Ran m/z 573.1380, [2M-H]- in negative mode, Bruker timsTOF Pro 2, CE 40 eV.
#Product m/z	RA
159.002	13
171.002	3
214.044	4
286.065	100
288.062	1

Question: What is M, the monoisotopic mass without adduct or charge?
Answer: 287.0724
Question: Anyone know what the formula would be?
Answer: C13H15ClFNO3
Question: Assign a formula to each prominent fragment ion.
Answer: 286.065 C13H14ClFNO3-, 214.044 C10H10ClFNO-, 159.002 C7H5ClFO-
Question: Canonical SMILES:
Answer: O=C(O)CCN1CCOC(c2ccc(F)c(Cl)c2)C1
